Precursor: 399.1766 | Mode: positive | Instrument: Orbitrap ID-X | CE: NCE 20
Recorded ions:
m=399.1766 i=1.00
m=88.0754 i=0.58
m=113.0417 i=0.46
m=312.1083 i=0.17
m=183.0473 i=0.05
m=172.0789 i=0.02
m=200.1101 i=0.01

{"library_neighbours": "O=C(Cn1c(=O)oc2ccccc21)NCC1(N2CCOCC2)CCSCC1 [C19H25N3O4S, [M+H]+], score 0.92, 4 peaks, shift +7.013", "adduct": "[M+H]+", "formula": "C19H30N2O3S2", "fragments": "312.1083 C15H22NO2S2+, 113.0417 C6H9S+, 88.0754 C4H10NO+", "neutral_losses": "C4H9NO (morpholine) to 312.1083", "groups": "tertiary amine, sulfonamide, thioether, benzene ring, morpholine", "smiles": "Cc1cc(C)c(S(=O)(=O)NCC2(N3CCOCC3)CCSCC2)cc1C"}
